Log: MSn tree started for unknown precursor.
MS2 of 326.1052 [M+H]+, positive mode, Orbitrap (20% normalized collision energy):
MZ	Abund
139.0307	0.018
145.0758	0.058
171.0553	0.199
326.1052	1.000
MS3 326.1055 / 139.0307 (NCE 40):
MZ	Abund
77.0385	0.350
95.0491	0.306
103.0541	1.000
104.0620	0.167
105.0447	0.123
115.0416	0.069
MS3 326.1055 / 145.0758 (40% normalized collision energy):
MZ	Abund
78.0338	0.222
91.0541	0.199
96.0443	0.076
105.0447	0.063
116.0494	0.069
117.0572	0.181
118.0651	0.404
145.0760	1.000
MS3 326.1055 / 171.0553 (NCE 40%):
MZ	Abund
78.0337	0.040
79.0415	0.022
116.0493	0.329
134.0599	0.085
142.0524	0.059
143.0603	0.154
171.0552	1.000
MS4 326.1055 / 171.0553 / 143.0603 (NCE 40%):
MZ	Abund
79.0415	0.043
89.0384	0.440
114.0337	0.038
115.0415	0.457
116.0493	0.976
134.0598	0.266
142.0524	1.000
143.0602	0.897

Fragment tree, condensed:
C18H17ClN3O+, minus C10H9N3O gives C8H8Cl+
C18H17ClN3O+, minus C9H8ClNO gives C9H9N2+
C18H17ClN3O+, minus C8H10ClN gives C10H7N2O+, minus CO gives C9H7N2+
Give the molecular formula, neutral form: C18H16ClN3O
Structural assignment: c1cc(Cl)ccc1CCNC(=O)c1cccn1-c1cccnc1
Compound: N-[2-(4-CHLOROPHENYL)ETHYL]-1-(PYRIDIN-3-YL)-1H-PYRROLE-2-CARBOXAMIDE
